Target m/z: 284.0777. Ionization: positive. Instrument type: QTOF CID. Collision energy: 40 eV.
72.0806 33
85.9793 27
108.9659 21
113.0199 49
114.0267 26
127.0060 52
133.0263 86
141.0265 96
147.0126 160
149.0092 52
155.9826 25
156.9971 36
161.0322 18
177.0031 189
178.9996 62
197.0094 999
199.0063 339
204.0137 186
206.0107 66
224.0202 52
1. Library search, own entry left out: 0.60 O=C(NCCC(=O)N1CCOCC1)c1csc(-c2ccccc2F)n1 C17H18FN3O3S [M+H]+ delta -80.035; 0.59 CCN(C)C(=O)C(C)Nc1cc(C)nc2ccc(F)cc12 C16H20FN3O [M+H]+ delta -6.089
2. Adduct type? [M+H]+
3. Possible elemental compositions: C12H17Cl2F2N (-0.7 ppm), C10H13ClF3N3O (+1.8 ppm), C9H13F3N3O2P (+2.4 ppm), C11H16F3NS2 (+9.9 ppm); 32 CHNOPSFCl formulas within 10 ppm
4. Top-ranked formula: C10H13ClF3N3O
5. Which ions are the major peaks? 224.0202 C7H6ClF3N3+, 204.0137 C7H5ClF2N3+, 197.0094 C6H5ClF3N2+, 177.0031 C6H4ClF2N2+, 127.0060 C5H4ClN2+
6. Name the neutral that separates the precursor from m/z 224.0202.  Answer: C3H8O
7. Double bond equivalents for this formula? 4
8. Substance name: 2-[4-chloro-5-methyl-3-(trifluoromethyl)-1H-pyrazol-1-yl]-N-propylacetamide
9. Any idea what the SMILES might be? CCCNC(=O)Cn1nc(C(F)(F)F)c(Cl)c1C
